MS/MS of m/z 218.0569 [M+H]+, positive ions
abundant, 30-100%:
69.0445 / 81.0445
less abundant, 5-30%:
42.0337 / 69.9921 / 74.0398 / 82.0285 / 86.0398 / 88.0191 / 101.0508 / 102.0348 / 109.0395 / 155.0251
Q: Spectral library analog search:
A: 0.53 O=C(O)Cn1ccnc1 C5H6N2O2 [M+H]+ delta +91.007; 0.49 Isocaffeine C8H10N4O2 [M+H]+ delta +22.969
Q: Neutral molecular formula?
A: C7H8FN3O4
Q: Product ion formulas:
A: 155.0251 C6H4FN2O2+, 109.0395 C5H5N2O+, 101.0508 C4H6FN2+, 81.0445 C4H5N2+, 69.0445 C3H5N2+, 42.0337 C2H4N+
Q: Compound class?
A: Carboxylic acids and derivatives / Amino acids, peptides, and analogues
Q: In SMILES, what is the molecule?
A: NC(Cn1cc(F)c(=O)[nH]c1=O)C(=O)O
Q: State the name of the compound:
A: (S)-(-)-5-fluorowillardiine
Q: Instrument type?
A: Orbitrap ID-X
Q: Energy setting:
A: NCE 60%
